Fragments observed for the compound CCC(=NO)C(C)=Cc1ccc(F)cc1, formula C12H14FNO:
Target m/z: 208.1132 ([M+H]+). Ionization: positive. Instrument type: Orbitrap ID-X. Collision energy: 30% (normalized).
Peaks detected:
208.1133, 234; 191.1105, 508; 190.1026, 624; 176.0870, 788; 175.0791, 172; 162.0712, 539; 140.0505, 153; 136.0682, 247; 135.0604, 266; 123.0240, 1000; 109.0447, 220; 56.0495, 522
